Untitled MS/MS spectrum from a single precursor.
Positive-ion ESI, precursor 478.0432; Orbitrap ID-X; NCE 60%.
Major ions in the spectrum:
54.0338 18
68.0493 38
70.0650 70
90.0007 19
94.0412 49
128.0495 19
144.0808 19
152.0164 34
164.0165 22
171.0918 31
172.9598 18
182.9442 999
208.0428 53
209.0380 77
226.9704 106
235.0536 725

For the [M+H]+ case the neutral comes to 478.0432 - 1.0073 = 477.0359 Da.
Allowing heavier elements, C20H20BrN3O4S fits at +0.3 ppm (RDBE 12).
Reading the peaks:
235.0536 C11H11N2O2S+, loss of C9H10BrNO2
226.9704 C9H8BrO2+, loss of C11H13N3O2S
209.0380 C9H9N2O2S+, loss of C11H12BrNO2
208.0428 C10H10NO2S+, loss of C10H11BrN2O2
182.9442 C7H4BrO+, loss of C13H17N3O3S
171.0918 C11H11N2+, loss of C9H10BrNO4S
94.0412 C6H6O+, loss of C14H15BrN3O3S
70.0650 C4H8N+, loss of C16H13BrN2O4S
68.0493 C4H6N+, loss of C16H15BrN2O4S
Hence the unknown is O=C(OCCN1CCN(C2=NS(=O)(=O)c3ccccc32)CC1)c1ccccc1Br, corresponding to C20H20BrN3O4S.
